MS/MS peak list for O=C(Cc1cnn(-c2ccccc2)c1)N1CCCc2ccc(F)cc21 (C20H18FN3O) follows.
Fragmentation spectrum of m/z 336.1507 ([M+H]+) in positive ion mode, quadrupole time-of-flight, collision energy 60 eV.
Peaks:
(77.039 484)
(103.055 266)
(104.050 265)
(117.058 275)
(124.056 824)
(128.050 585)
(130.066 999)
(135.048 132)
(140.050 209)
(142.053 183)
(150.036 435)
(150.072 85)
(155.061 89)
(156.069 179)
(157.077 870)
(160.056 83)
Ion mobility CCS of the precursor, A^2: 187.0
